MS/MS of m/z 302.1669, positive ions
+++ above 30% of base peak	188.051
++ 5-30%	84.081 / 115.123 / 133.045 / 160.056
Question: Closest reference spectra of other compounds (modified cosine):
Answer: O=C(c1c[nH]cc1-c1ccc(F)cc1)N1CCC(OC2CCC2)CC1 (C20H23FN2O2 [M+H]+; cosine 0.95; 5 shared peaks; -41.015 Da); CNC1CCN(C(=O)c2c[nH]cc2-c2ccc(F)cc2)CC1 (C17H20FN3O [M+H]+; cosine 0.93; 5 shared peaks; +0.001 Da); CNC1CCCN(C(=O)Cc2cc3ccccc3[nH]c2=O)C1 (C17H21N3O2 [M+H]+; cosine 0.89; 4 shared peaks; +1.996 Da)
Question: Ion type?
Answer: [M+H]+
Question: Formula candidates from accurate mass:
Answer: C17H20FN3O (+1.9 ppm), C7H18F3N9O (+3.3 ppm), C15H25FNO2P (-3.6 ppm), C12H23N5O2S (+7.9 ppm), C14H24FN3OS (-9.3 ppm); 21 CHNOPSFCl formulas within 10 ppm
Question: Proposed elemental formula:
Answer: C17H20FN3O
Question: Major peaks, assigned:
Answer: 188.051 C11H7FNO+, 160.056 C10H7FN+, 115.123 C6H15N2+, 84.081 C5H10N+
Question: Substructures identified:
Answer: amide, secondary amine, benzene ring, pyrrolidine, aryl fluoride
Question: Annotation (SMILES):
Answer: CNCC1CCN(C(=O)c2c[nH]cc2-c2ccc(F)cc2)C1
Question: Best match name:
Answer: ({1-[4-(4-fluorophenyl)-1H-pyrrole-3-carbonyl]pyrrolidin-3-yl}methyl)(methyl)amine
Question: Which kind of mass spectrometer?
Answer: Bruker timsTOF Pro 2
Question: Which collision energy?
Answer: 40 eV
Question: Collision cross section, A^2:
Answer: 165.6
